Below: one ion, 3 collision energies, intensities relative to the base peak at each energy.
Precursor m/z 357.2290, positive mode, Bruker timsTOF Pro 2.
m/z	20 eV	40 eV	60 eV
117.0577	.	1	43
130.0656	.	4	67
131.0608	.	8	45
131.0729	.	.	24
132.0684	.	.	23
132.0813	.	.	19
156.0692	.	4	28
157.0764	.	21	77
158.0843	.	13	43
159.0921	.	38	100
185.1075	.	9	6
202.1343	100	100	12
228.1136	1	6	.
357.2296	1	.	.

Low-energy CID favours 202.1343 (C12H16N3+), whereas high-energy CID favours 159.0921 (C10H11N2+).
adduct: [M+H]+
fragments: 202.1343 C12H16N3+; 159.0921 C10H11N2+; 158.0843 C10H10N2+; 157.0764 C10H9N2+; 156.0692 C10H8N2+; 132.0684 C8H8N2+; 131.0608 C8H7N2+; 130.0656 C9H8N+
formula: C20H28N4O2
smiles: N(CCC1CCCOC1)C(=O)N1CCN(c2cccc3[nH]ccc23)CC1
